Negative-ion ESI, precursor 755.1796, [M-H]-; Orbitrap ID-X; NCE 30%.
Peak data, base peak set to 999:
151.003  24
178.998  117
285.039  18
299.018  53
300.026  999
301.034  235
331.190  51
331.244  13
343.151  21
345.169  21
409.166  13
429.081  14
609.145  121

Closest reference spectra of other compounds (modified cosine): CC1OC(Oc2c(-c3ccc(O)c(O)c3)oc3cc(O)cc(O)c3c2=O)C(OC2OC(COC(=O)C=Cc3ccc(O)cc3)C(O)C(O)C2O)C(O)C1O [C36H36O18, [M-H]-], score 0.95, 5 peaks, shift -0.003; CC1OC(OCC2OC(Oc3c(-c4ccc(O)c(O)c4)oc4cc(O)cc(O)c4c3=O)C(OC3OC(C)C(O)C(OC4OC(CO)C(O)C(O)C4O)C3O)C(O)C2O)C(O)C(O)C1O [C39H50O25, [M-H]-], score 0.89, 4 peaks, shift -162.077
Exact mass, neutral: 756.1902
What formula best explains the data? C36H36O18
Can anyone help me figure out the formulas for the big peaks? 609.145 C27H29O16-, 301.034 C15H9O7-, 300.026 C15H8O7-, 299.018 C15H7O7-
Class-specific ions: 151.003 = flavonoid A-ring RDA ion (1,3A-)
Compound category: Phenylpropanoids and polyketides > Flavonoids > Flavonoid glycosides
Name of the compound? Variabiloside E
Enter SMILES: CC1OC(OCC2OC(Oc3c(-c4ccc(O)c(O)c4)oc4cc(O)cc(O)c4c3=O)C(O)C(O)C2OC(=O)C=Cc2ccc(O)cc2)C(O)C(O)C1O
